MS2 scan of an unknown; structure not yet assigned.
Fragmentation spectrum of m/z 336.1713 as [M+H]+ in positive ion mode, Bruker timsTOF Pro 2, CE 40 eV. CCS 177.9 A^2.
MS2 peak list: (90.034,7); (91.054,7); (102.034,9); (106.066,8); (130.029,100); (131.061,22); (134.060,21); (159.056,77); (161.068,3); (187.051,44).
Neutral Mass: 335.1634
Fragments: 187.051 C10H7N2O2+, 159.056 C9H7N2O+, 130.029 C8H4NO+
Formula: C20H21N3O2
Smiles: Cc1ccccc1N(C(=O)c1nn(C)c(=O)c2ccccc12)C(C)C
